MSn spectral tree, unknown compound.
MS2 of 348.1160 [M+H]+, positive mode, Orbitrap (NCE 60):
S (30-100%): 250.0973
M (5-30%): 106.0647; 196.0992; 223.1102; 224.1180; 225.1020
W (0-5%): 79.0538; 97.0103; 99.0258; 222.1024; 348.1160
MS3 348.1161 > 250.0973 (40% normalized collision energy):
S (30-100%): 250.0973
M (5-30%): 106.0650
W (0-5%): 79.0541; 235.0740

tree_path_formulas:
C20H18N3OS+ -(C5H6S)-> C15H12N3O+
{"formula": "C20H17N3OS", "smiles": "c1cc(-c2nc3ccc(C)cc3[nH]2)ccc1NC(=O)Cc1cccs1"}
